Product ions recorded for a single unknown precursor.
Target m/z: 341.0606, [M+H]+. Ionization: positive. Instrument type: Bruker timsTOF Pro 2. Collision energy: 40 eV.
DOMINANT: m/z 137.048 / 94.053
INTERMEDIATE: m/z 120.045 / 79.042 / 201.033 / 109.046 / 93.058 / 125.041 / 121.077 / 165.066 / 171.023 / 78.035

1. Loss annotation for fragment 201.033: C7H5FO2
2. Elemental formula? C14H13FN2O5S
3. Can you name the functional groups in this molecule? carboxylic acid; sulfonamide; benzene ring; pyridine; aryl fluoride
4. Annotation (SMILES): c1cc(F)ccc1OC(CNS(=O)(=O)c1cccnc1)C(=O)O
